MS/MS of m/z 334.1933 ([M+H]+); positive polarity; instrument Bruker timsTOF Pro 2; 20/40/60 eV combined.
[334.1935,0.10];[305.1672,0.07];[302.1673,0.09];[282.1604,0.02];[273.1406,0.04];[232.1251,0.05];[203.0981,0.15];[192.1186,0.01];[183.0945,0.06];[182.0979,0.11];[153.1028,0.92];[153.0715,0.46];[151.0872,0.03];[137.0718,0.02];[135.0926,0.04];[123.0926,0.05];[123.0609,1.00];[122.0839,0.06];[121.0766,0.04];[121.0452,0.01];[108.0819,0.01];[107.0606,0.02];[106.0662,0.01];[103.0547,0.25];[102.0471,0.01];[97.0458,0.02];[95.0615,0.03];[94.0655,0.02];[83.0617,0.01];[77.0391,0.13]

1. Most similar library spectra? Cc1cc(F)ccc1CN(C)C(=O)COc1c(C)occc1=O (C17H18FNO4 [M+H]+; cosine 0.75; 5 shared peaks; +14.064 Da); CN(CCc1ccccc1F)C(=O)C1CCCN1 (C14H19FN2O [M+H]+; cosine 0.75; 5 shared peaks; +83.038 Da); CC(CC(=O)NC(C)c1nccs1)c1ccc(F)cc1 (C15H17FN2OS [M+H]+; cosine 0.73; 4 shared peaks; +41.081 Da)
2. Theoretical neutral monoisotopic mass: 333.1853
3. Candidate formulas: C20H28ClNO (+0.2 ppm), C13H27F4N3S (-0.5 ppm), C18H24FN3O2 (+2.3 ppm), C13H24F5N3O (+6.2 ppm); 28 CHNOPSFCl formulas within 10 ppm
4. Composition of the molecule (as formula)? C18H24FN3O2
5. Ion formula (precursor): C18H25FN3O2+
6. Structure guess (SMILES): C1COC(c2ccnn2C)C1CNCc1ccc(F)c(COC)c1
